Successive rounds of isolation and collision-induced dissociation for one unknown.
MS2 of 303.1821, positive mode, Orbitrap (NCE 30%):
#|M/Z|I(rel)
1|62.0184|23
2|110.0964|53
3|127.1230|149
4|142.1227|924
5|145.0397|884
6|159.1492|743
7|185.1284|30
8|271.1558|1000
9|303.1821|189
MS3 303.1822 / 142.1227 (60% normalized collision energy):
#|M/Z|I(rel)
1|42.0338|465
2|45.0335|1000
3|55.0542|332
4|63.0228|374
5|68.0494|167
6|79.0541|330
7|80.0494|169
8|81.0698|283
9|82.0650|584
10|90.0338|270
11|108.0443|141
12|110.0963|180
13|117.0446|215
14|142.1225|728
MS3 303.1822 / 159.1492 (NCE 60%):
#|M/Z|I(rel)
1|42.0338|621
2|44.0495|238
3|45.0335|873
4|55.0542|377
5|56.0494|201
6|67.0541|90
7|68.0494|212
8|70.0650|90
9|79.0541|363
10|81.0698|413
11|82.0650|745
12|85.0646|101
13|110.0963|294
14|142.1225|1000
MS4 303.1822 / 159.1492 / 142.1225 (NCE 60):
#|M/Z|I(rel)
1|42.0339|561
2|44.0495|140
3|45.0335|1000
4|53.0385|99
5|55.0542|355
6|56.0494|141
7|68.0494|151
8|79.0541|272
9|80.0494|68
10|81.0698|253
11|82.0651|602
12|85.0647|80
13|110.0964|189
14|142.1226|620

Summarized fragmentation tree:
C16H23N4O2+, minus C8H7N3O gives C8H16NO+
C16H23N4O2+, minus C8H4N2O gives C8H19N2O+, minus H3N gives C8H16NO+
adduct: [M+H]+
formula: C16H22N4O2
smiles: COCC1(CNC(=O)c2c[nH]c3ncccc23)CCNCC1
name: N-{[4-(methoxymethyl)piperidin-4-yl]methyl}-1H-pyrrolo[2,3-b]pyridine-3-carboxamide
